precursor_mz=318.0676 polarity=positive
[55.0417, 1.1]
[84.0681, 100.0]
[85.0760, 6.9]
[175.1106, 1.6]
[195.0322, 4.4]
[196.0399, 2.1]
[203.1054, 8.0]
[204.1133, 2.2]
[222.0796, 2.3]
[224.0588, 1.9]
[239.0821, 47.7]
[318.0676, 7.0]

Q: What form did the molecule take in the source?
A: [M+H]+
Q: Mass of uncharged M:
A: 317.0601
Q: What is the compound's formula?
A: C12H16ClN3O3S
Q: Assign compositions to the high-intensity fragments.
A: 239.0821 C11H14ClN3O+; 203.1054 C11H13N3O+; 195.0322 C9H8ClN2O+; 85.0760 C4H9N2+; 84.0681 C4H8N2+
Q: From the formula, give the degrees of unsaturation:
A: 6
Q: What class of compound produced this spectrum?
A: Sulfanilides
Q: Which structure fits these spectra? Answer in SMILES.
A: Cc1c(OCC2=NCCN2)ccc(Cl)c1NS(C)(=O)=O
Q: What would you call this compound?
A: Dabuzalgron
Q: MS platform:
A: Orbitrap ID-X
Q: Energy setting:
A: 30% (normalized)
